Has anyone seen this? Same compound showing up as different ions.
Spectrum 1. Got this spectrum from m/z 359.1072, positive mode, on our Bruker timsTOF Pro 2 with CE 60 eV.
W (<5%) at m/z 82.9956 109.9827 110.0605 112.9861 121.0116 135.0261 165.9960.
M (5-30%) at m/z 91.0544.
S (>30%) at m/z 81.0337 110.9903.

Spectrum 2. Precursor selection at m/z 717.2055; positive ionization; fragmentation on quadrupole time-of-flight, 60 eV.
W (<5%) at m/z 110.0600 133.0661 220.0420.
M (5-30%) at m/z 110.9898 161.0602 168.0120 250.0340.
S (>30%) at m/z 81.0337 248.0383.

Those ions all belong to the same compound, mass 358.0999 from 359.1072 as [M+H]+, 358.0991 from 717.2055 as [2M+H]+.
formula	C18H18N2O4S
fragments	from the [M+H]+ precursor, 110.9903 C5H3OS+, 81.0337 C5H5O+
smiles	CN(Cc1ccco1)C(=O)c1ccc(C(=O)N(C)Cc2ccco2)s1
